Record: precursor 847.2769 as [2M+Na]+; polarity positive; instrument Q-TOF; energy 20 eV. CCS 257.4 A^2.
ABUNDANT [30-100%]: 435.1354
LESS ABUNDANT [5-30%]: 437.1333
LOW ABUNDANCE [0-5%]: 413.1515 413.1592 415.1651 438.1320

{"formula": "C14H28N4O6S2", "rdbe": "3"}
